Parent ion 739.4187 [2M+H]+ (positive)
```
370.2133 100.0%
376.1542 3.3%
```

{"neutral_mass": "369.2052", "formula": "C21H27N3O3", "fragments": "370.2133 C21H28N3O3+", "instrument": "Bruker timsTOF Pro 2", "collision_energy": "20 eV", "ccs": "284.0"}
